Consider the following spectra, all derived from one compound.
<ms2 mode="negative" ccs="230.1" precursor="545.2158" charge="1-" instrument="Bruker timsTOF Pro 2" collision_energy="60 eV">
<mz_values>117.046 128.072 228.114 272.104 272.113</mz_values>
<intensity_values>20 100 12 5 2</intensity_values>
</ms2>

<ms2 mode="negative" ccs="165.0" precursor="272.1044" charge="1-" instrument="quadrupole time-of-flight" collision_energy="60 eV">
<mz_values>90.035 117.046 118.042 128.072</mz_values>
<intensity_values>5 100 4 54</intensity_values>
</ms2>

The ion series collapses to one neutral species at 273.1115 from 545.2158 as [2M-H]-; 273.1117 from 272.1044 as [M-H]-.
FORMULA	C14H15N3O3
FRAGMENTS	from the [M-H]- precursor, 128.072 C6H10NO2-, 117.046 C7H5N2-, 90.035 C6H4N-
SMILES	C1CCN(C(=O)c2c[nH]c3ncccc23)CC1C(=O)O
